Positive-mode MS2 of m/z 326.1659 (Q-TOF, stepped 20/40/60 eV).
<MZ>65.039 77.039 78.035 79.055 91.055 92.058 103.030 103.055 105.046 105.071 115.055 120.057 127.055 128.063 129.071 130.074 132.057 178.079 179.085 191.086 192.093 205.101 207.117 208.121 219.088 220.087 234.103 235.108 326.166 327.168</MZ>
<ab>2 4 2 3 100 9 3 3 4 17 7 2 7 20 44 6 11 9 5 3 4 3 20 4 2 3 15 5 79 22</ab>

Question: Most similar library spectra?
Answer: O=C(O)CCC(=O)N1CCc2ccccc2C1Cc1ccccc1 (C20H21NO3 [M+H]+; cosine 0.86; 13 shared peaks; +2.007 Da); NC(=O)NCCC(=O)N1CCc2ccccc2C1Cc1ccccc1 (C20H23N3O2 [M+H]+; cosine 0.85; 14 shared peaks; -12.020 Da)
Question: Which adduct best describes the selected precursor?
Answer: [M+H]+
Question: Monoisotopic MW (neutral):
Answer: 325.1579
Question: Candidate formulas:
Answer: C22H19N3 (+2.2 ppm), C12H17F2N9 (+3.5 ppm), C11H27N5O2S2 (-6.1 ppm); 31 CHNOPSFCl formulas within 10 ppm
Question: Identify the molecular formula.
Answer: C22H19N3
Question: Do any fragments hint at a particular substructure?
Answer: 91.055 = benzyl/tropylium
Question: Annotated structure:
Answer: N#Cc1cccnc1N1CCc2ccccc2C1Cc1ccccc1
